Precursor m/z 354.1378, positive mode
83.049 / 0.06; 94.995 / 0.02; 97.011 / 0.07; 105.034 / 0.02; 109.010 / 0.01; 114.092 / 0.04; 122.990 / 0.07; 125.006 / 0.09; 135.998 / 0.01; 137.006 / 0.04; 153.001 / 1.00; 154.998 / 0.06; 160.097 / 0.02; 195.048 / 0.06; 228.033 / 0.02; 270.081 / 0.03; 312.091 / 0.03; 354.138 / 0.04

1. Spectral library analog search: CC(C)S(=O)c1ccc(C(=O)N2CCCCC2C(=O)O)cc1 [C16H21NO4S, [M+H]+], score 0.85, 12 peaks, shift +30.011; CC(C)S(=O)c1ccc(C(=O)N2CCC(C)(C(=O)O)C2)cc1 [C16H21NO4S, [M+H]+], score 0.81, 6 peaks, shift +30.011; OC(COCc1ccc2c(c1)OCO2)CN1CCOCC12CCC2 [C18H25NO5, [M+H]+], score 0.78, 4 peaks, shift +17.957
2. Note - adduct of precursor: [M+H]+
3. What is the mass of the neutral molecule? 353.1297
4. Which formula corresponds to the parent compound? C17H23NO5S
5. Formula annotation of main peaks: 195.048 C10H11O2S+, 153.001 C7H5O2S+, 137.006 C7H5OS+, 125.006 C6H5OS+, 122.990 C6H3OS+, 114.092 C6H12NO+, 97.011 C5H5S+, 83.049 C5H7O+
6. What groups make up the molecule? carboxylic acid, amide, benzene ring
7. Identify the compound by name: 2-[N-(oxan-4-yl)-1-[4-(propane-2-sulfinyl)phenyl]formamido]acetic acid
8. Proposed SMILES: CC(C)S(=O)c1ccc(C(=O)N(CC(=O)O)C2CCOCC2)cc1
9. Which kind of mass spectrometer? Bruker timsTOF Pro 2
10. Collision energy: stepped 20/40/60 eV
11. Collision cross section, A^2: 187.9
